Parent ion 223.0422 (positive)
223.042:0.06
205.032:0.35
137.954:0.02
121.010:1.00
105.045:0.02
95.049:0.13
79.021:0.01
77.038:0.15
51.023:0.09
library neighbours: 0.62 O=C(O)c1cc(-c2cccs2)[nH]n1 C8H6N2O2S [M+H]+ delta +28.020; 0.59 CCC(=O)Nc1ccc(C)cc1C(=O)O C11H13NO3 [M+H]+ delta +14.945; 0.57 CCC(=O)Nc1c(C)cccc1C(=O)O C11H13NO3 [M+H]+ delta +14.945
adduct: [M+H]+
neutral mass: 222.0351
formula: C11H10O3S
fragments: 205.032 C11H9O2S+; 121.010 C7H5S+; 77.038 C6H5+
diagnostic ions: 77.038 = phenyl
smiles: C1COC(C(=O)O)=C(c2ccccc2)S1
instrument: Orbitrap ID-X, MSn scans merged into one pseudo-MS2
collision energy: stepped or merged NCE 15/20/40/60
